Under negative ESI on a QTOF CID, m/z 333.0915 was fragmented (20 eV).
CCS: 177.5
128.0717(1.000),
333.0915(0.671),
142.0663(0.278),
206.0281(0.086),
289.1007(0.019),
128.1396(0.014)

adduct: [M-H]-
formula: C16H18N2O4S
fragments: 206.0281 C10H8NO2S-; 142.0663 C10H8N-; 128.0717 C6H10NO2-
smiles: O=C(O)C1CCCCN1S(=O)(=O)Cc1cccc2cccnc12
